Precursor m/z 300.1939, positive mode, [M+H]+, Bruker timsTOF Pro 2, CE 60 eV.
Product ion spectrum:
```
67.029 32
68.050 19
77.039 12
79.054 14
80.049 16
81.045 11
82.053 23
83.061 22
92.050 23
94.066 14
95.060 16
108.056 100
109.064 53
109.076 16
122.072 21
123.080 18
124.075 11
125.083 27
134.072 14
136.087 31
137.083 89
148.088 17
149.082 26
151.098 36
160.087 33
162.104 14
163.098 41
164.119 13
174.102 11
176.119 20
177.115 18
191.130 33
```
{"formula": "C15H21N7", "smiles": "Cc1cc(N2CCCC(c3n[nH]c(C4CC4)n3)C2)nc(N)n1", "name": "4-[3-(5-cyclopropyl-1H-1,2,4-triazol-3-yl)piperidin-1-yl]-6-methylpyrimidin-2-amine"}
